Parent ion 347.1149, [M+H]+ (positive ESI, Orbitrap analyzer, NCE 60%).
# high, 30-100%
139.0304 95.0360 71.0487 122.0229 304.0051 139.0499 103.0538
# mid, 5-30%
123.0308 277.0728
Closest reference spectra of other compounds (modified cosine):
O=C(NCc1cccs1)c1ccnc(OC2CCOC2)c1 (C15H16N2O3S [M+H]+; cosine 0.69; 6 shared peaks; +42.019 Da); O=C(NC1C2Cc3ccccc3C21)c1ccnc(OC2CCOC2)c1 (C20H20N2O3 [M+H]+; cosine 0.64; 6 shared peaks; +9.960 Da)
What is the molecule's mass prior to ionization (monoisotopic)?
346.1084
Which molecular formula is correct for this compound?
C18H19ClN2O3
For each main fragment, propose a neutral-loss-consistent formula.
139.0304 C8H8Cl+, 122.0229 C6H4NO2+, 71.0487 C4H7O+
